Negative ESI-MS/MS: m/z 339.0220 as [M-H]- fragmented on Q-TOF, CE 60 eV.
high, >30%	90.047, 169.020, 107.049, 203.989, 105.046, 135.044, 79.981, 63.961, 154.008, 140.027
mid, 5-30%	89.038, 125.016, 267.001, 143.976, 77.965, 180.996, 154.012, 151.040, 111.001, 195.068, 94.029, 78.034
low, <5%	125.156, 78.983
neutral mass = 340.0285
precursor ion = C14H12ClN2O4S-
fragments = 135.044 C8H7O2-, 107.049 C7H7O-, 105.046 C6H5N2-, 90.047 C7H6-, 79.981 H2NO2S-
formula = C14H13ClN2O4S
rdbe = 9
groups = carboxylic acid, sulfonamide, benzene ring, pyridine, aryl chloride
smiles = Cc1cc(C(=O)O)ccc1S(=O)(=O)NCc1cc(Cl)ccn1
